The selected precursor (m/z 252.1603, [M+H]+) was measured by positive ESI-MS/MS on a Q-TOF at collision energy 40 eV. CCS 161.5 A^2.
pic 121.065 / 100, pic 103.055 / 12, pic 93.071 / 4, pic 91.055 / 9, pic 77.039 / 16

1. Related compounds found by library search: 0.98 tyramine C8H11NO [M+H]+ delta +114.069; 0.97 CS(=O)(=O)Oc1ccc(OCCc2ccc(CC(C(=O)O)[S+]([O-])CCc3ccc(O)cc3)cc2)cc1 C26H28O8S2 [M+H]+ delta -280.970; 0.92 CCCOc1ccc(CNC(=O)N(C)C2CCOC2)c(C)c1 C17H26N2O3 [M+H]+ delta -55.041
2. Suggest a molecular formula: C14H21NO3
3. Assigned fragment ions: 121.065 C8H9O+, 103.055 C8H7+, 77.039 C6H5+
4. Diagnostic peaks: 91.055 = benzyl/tropylium; 77.039 = phenyl
5. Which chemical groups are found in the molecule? phenol, alcohol, secondary amine, benzene ring
6. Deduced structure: Cc1ccc(CNC2(CCO)CCOC2)cc1O
